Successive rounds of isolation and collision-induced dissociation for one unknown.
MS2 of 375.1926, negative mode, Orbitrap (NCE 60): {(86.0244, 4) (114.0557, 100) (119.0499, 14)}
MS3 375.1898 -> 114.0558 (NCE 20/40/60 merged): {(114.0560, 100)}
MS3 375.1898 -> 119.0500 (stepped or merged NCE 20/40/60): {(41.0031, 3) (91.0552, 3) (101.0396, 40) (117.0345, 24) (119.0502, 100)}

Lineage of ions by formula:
C20H27N2O5- -(C15H19NO3)-> C5H8NO2-
C20H27N2O5- -(C12H20N2O4)-> C8H7O-
ADDUCT: [M-H]-
FORMULA: C20H28N2O5
SMILES: CC(C)C(C(=O)N1CCCC1C(=O)O)N(C)C(=O)C(O)Cc1ccccc1
